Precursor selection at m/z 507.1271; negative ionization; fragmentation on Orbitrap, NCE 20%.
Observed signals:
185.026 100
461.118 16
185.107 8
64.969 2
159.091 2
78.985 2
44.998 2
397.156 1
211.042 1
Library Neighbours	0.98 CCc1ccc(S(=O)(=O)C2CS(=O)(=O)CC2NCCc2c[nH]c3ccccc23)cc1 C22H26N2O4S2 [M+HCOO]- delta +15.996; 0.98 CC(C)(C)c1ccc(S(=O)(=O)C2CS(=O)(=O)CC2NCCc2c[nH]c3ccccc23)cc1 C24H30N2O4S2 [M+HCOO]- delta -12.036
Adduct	[M+HCOO]-
Formula	C22H26N2O5S2
Smiles	C1C(NCCc2c[nH]c3ccccc23)C(S(=O)(=O)c2ccc(OC)c(C)c2)CS1(=O)=O
